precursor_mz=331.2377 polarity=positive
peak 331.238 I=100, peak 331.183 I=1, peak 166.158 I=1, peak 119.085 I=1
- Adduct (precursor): [M+H]+
- Formula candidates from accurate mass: C10H28F2N8O2 (+0.3 ppm), C20H30N2O2 (-0.9 ppm), C15H31ClN6 (+1.7 ppm), C15H30F4N2O (+3.0 ppm); 7 CHNOPSFCl formulas within 5 ppm
- Write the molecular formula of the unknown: C20H30N2O2
- Any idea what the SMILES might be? Cc1cccc(OCC(=O)NCC2CCN(C3CCCC3)CC2)c1
- Which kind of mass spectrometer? Orbitrap ID-X
- CE: 20% (normalized)
